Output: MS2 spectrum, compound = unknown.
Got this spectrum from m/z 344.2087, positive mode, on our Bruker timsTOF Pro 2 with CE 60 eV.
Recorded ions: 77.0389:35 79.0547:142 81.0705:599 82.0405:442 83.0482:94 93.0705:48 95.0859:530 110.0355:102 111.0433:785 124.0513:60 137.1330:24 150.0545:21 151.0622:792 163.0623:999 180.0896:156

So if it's [M+H]+, the molecule itself is 344.2087 - 1.0073 = 343.2014 Da.
Taking C18H25N5O2 from the 29 candidates at 10 ppm (+1.7 ppm error, RDBE 9).
Major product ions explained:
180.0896 C7H10N5O+, loss of C11H16O
163.0623 C7H7N4O+, loss of C11H19NO
151.0622 C6H7N4O+, loss of C12H19NO
95.0859 C7H11+, loss of C11H15N5O2
93.0705 C7H9+, loss of C11H17N5O2
83.0482 C5H7O+, loss of C13H19N5O
81.0705 C6H9+, loss of C12H17N5O2
79.0547 C6H7+, loss of C12H19N5O2
Identified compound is N-(2-{8-oxo-7H,8H-[1,2,4]triazolo[4,3-a]pyrazin-3-yl}ethyl)-decahydronaphthalene-2-carboxamide; C18H25N5O2; O=C(NCCc1nnc2c(=O)[nH]ccn12)C1CCC2CCCCC2C1
